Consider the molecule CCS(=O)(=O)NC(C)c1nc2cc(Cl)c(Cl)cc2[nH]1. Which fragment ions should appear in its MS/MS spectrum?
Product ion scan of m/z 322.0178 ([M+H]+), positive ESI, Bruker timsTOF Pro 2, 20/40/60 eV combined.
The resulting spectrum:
tall (> 30 %): 212.9988 [C9H7Cl2N2+] | medium (5–30 %): 178.0298	322.0183 [C11H14Cl2N3O2S+]	177.0221 [C9H6ClN2+]	159.9724	152.0144	132.9613 | short (≤ 5 %): 186.9832 [C7H5Cl2N2+]
CCS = 170.1
